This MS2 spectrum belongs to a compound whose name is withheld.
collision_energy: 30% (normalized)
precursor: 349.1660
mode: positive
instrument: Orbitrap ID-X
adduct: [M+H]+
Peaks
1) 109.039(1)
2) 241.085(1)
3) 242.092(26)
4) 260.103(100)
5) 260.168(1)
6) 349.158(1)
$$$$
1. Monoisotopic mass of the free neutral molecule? 348.1586
2. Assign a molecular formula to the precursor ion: C20H21N4O2+
3. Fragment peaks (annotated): 242.092 C13H12N3O2+
4. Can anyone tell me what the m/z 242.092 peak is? C13H12N3O2+
5. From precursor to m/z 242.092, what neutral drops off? C7H9N
6. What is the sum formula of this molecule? C20H20N4O2
7. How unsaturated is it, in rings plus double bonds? 13
8. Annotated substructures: amide, benzene ring, pyrazole
9. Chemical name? 1-methyl-N~3~,N~5~-bis(2-methylphenyl)-1H-pyrazole-3,5-dicarboxamide
10. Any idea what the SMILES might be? Cc1ccccc1NC(=O)c1cc(C(=O)Nc2ccccc2C)n(C)n1
